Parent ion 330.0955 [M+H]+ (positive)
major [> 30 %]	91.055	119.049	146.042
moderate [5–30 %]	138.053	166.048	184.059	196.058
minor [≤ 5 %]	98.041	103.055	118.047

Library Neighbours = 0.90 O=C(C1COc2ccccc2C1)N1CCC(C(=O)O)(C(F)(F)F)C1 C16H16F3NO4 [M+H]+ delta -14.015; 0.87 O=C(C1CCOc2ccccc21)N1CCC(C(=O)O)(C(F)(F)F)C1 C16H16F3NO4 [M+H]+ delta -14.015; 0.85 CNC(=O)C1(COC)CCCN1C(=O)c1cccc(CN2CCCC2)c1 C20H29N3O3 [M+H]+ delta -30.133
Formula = C15H14F3NO4
Fragments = 146.042 C6H6F2NO+; 119.049 C8H7O+; 91.055 C7H7+
Smiles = O=C(C1COc2ccccc21)N1CCC(C(=O)O)(C(F)(F)F)C1
Instrument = Bruker timsTOF Pro 2
Collision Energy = 40 eV
Ccs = 166.8
